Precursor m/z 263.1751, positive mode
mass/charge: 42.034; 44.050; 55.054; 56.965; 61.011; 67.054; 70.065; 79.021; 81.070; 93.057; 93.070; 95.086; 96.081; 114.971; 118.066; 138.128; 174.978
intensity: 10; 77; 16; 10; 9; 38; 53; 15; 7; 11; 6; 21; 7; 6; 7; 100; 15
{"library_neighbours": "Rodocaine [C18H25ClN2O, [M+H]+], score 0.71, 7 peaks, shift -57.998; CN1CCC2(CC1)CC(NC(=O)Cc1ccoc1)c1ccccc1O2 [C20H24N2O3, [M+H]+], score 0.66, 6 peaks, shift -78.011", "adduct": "[M+H-H2O]+", "formula": "C15H24N2O3", "fragments": "138.128 C9H16N+; 95.086 C7H11+; 70.065 C4H8N+; 67.054 C5H7+; 44.050 C2H6N+", "groups": "alcohol; tertiary amine; piperidine", "smiles": "CC(C)(O)C1CCN(Cc2noc3c2COCC3)CC1", "instrument": "Orbitrap ID-X", "collision_energy": "NCE 60%"}
